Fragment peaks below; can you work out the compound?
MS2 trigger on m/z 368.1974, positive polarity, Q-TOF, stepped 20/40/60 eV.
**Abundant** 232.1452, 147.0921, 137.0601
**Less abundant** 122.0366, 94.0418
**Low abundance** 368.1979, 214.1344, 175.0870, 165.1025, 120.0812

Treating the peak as [M+H]+ leaves a neutral of 368.1974 - 1.0073 = 367.1901 Da.
We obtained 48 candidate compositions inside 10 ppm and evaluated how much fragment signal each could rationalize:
C21H25N3O3 +1.4 ppm, 100%
C18H26FN3O4 -1.7 ppm, 100%
C15H26N7O2P +4.3 ppm, 100%
C14H22FN9O2 +5.6 ppm, 100%
C18H29N3O3S -7.7 ppm, 100%
Candidate C21H25N3O3 preferred (+1.4 ppm, RDBE 11); candidates such as C18H26FN3O4 achieve the same coverage only with more heteroatom kinds.
Can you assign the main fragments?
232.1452 C13H18N3O+, loss of C8H8O2
214.1344 C13H16N3+, loss of C8H10O3
147.0921 C9H11N2+, loss of C12H15NO3
137.0601 C8H9O2+, loss of C13H17N3O
Top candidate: N-cyclopropyl-N-[(4-hydroxy-3-methoxyphenyl)methyl]-4-(pyrrolidin-1-yl)pyridine-2-carboxamide, C21H25N3O3, SMILES COc1cc(CN(C(=O)c2cc(N3CCCC3)ccn2)C2CC2)ccc1O
